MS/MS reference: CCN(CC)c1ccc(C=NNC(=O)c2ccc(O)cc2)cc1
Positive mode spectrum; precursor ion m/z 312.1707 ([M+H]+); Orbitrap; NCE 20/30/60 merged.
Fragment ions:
<5%: 147.0917, 173.1076
5-30%: 79.0538, 105.0695, 118.0649, 119.0727, 120.0806, 121.0282, 133.0885, 138.0549, 145.0760, 148.1121, 159.0917, 161.1074, 192.1495, 283.1319
>30%: 131.0602, 146.0838, 175.1231, 312.1709
